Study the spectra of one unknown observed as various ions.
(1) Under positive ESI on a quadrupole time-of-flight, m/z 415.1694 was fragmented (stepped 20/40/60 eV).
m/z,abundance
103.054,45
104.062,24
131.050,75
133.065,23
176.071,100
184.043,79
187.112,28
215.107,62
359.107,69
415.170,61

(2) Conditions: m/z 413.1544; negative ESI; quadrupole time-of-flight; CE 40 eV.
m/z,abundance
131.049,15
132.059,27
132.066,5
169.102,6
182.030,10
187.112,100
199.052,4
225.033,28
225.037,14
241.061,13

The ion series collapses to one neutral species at 414.1621 from 415.1694 as [M+H]+, 414.1617 from 413.1544 as [M-H]-.
Give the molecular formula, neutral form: C22H26N2O4S. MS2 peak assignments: from the [M+H]+ precursor, 359.107 C18H19N2O4S+; 215.107 C14H15O2+; 184.043 C8H10NO2S+; 176.071 C10H10NO2+; 131.050 C9H7O+. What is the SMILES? c1ccc2c(c1)C1(CC1C(=O)NC(C)c1cccc(S(N)(=O)=O)c1)CC(C)(C)O2.
